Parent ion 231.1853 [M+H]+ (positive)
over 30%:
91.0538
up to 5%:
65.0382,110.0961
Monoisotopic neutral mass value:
230.1783
Which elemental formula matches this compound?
C15H22N2
Which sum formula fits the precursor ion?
C15H23N2+
What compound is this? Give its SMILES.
c1ccc(CN2CCC3(CCNC3)CC2)cc1
MS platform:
Orbitrap ID-X
Energy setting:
60% (normalized)
